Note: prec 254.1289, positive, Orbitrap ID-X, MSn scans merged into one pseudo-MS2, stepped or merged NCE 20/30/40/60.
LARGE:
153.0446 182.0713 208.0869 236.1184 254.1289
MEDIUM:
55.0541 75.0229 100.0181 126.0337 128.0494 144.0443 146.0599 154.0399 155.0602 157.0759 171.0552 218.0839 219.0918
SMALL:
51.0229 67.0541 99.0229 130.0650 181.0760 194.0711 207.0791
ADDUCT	[M+H]+
FORMULA	C15H15N3O
SMILES	N#Cc1cc2ccccc2nc1N1CCC(O)CC1
